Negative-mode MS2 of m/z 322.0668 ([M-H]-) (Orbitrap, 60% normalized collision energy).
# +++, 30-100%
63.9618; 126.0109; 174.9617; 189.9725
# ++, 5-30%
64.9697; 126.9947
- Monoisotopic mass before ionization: 323.0747
- Write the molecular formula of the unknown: C16H18ClNO2S
- Identify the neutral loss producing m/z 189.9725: C10H12
- Give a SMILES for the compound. CC(CCc1ccccc1)NS(=O)(=O)c1ccc(Cl)cc1
